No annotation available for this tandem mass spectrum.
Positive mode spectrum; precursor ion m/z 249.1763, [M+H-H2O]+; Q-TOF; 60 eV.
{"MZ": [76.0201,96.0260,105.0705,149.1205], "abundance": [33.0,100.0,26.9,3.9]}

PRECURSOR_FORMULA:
C15H22FN2+
Label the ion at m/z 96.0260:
C5H3FN+
What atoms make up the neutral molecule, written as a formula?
C15H23FN2O
Which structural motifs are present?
alcohol, secondary amine, pyridine, aryl fluoride
What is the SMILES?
CC(NCC1(C(O)C(C)C)CC1)c1cncc(F)c1
